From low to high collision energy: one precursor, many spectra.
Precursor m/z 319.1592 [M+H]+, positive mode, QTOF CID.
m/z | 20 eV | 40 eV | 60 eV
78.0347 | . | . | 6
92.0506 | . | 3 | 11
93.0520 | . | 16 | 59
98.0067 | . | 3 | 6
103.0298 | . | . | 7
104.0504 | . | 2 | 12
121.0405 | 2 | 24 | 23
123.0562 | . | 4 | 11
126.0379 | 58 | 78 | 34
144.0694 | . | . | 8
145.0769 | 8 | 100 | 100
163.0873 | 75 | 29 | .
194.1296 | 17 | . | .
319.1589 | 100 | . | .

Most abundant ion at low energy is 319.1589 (C16H23N4OS+); at high energy it is 145.0769 (C9H9N2+).
FORMULA	C16H22N4OS
SMILES	CCc1ncc(CN(C)C(=O)c2cccnc2NC(C)C)s1
